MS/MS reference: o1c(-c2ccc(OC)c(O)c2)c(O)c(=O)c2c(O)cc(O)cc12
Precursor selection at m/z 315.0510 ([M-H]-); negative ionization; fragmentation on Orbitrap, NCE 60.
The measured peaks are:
**moderate, 5 to 30%** 271.024 [C14H7O6-]
**intense, over 30%** 151.003 [C7H3O4-], 107.013 [C6H3O2-], 300.026 [C15H8O7-], 63.023 [C5H3-], 164.011 [C8H4O4-], 148.016 [C8H4O3-], 83.013
